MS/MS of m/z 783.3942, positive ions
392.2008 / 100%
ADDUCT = [2M+H]+
FORMULA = C18H23F2N7O
RDBE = 10
INSTRUMENT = Bruker timsTOF Pro 2
COLLISION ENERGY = 20 eV
CCS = 272.7
